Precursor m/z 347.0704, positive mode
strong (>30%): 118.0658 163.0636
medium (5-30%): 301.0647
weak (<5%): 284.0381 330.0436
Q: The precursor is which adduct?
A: [M+H]+
Q: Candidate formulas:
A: C16H14N2O5S (+2.3 ppm), C9H12ClFN10S (-2.4 ppm), C18H16Cl2N2O (-2.4 ppm), C11H14F4N2O4S (+6.0 ppm); 119 CHNOPSFCl formulas within 10 ppm
Q: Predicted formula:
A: C16H14N2O5S
Q: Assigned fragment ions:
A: 301.0647 C15H13N2O3S+; 163.0636 C9H9NO2+; 118.0658 C8H8N+
Q: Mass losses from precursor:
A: CH2O2 (formic acid (or H2O + CO)) to 301.0647
Q: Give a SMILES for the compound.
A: NC(=O)c1cccc(S(=O)(=O)N2c3ccccc3CC2C(=O)O)c1
Q: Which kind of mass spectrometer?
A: Bruker timsTOF Pro 2
Q: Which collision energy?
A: 20 eV
Q: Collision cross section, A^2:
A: 175.6
